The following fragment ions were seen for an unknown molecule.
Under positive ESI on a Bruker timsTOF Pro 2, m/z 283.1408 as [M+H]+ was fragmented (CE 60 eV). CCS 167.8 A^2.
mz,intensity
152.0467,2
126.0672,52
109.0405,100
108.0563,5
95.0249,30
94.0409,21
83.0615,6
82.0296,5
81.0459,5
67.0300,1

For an [M+H]+ ion, the uncharged species has mass 283.1408 - 1.0073 = 282.1335 Da.
Note: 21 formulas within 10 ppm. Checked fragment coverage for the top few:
C9H19FN4O5 -1.5 ppm, 100%
C12H18N4O4 +2.5 ppm, 100%
C10H23N2O5P -3.3 ppm, 98%
C10H15FN8O -6.2 ppm, 99%
C11H21F2N2O2P +9.4 ppm, 99%
Candidate C12H18N4O4 preferred (+2.5 ppm, RDBE 6); candidates such as C9H19FN4O5 achieve the same coverage only with more heteroatom kinds.
With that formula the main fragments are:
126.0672 C5H8N3O+, loss of C7H11NO3
109.0405 C5H5N2O+, loss of C7H14N2O3
108.0563 C5H6N3+, loss of C7H13NO4
95.0249 C4H3N2O+, loss of C8H16N2O3
94.0409 C4H4N3+, loss of C8H15NO4
83.0615 C4H7N2+, loss of C8H12N2O4
81.0459 C4H5N2+, loss of C8H14N2O4
Rough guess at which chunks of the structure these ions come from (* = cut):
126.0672 *Nc1ccnc(OC)n1
109.0405 *c1ccnc(OC)n1
95.0249 *Oc1nccc(*)n1
94.0409 *Nc1ccnc(*)n1
What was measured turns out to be N(C(=O)NCC1(O)CCOCC1)c1ccnc(OC)n1, i.e. C12H18N4O4.
